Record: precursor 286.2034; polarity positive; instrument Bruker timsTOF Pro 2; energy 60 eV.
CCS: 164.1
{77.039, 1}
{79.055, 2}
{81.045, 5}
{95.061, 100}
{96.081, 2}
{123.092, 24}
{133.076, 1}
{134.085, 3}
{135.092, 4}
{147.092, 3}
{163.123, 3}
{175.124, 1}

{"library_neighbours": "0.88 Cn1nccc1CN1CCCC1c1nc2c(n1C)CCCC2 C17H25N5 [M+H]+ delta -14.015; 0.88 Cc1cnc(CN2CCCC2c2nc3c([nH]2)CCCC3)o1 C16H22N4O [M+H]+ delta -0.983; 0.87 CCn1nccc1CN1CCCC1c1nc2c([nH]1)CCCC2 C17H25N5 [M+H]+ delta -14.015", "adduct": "[M+H]+", "formula": "C16H23N5", "smiles": "Cn1nccc1CN1CCCC1c1nc2c([nH]1)CCCC2", "name": "2-{1-[(1-methyl-1H-pyrazol-5-yl)methyl]pyrrolidin-2-yl}-4,5,6,7-tetrahydro-1H-1,3-benzodiazole"}
